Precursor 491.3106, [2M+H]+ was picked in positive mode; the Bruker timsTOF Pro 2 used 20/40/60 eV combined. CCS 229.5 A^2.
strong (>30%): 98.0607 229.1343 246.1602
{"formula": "C14H19N3O", "groups": "primary amine, urea, benzene ring, pyrrolidine", "smiles": "NC1c2ccccc2CC1NC(=O)N1CCCC1"}
